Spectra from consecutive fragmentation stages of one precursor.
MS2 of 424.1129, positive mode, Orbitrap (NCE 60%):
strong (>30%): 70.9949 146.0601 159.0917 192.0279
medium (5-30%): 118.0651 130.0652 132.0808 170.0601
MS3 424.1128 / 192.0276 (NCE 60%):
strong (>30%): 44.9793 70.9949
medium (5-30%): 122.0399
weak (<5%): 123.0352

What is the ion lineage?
C22H19FN3O3S+, minus C12H12N2O3 gives C10H7FNS+
The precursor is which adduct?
[M+H]+
Write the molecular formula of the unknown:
C22H18FN3O3S
Give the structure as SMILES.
O=C(Cc1csc(-c2ccc(F)cc2)n1)NC(Cc1c[nH]c2ccccc12)C(=O)O
